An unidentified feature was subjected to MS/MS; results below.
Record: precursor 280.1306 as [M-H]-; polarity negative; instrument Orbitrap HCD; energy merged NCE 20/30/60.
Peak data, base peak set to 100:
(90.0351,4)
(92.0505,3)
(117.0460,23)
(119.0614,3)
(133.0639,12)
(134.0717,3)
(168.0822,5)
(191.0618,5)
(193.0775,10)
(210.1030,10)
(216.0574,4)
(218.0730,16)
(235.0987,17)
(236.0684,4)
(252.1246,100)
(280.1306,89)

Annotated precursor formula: C14H14N7-. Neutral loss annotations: N2 (nitrogen) to 252.1246. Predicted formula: C14H15N7. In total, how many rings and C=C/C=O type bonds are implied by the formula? 11. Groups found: aniline nitrogen; benzene ring. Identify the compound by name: Diminazene. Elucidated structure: N=C(N)c1ccc(N=NNc2ccc(C(=N)N)cc2)cc1.
